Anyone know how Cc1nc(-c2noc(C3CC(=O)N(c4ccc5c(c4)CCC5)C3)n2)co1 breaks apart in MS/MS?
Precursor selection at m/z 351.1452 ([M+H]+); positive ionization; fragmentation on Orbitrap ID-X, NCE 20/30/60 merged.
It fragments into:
146.0963:100[C10H12N+] 200.1070:97[C13H14NO+] 351.1449:59[C19H19N4O3+] 124.0504:46[C5H6N3O+] 226.0864:39 158.0600:38[C10H8NO+] 198.0914:36[C13H12NO+] 144.0807:30[C10H10N+] 228.1022:20 83.0237:20[C3H3N2O+] 130.0650:17[C9H8N+] 170.0965:16[C12H12N+]
